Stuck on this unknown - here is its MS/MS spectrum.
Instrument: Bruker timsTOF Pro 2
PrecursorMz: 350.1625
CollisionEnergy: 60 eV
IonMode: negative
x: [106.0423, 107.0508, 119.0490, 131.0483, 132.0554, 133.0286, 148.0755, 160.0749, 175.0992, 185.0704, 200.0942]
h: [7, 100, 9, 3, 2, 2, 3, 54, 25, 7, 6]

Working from [M-H]-: M = 350.1625 + 1.0073 = 351.1698 Da.
formula_candidates=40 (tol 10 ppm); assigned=C19H21N5O2; error=+0.7 ppm; rdbe=12
Peak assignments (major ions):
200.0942 C10H10N5-, loss of C9H10O2
175.0992 C9H11N4-, loss of C10H9NO2
160.0749 C10H10NO-, loss of C9H10N4O
119.0490 C8H7O-, loss of C11H13N5O
107.0508 C7H7O-, loss of C12H13N5O
106.0423 C5H4N3-, loss of C14H16N2O2
The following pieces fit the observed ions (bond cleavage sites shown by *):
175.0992 *c1cc(-c2c(C)nn(C)c2C)n[nH]1
119.0490 *COc1ccccc1C*
Record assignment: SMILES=Cc1nn(C)c(C)c1-c1cc(C(=O)NC2COc3ccccc3C2)[nH]n1; formula=C19H21N5O2
